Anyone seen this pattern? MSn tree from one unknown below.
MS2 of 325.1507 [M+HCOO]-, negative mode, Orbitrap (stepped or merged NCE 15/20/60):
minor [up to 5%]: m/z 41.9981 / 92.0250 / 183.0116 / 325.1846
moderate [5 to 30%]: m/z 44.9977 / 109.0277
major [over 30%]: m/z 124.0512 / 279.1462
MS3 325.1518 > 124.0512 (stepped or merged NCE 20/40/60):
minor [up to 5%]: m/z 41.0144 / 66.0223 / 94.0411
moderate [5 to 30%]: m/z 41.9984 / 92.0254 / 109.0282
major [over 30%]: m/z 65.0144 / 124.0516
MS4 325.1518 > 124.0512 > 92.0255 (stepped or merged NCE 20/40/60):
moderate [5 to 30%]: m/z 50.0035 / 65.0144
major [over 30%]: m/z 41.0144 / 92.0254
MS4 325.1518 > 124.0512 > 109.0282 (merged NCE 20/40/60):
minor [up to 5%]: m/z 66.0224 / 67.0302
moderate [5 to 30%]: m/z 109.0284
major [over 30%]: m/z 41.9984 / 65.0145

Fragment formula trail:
C14H21N4O5- -(C9H15NO4)-> C5H6N3O- -(CH4O)-> C4H2N3-
C14H21N4O5- -(C9H15NO4)-> C5H6N3O- -(CH3)-> C4H3N3O-
{"formula": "C13H20N4O3", "smiles": "c1(OC)nccc(NC(=O)NC2CCOC(C)(C)C2)n1"}
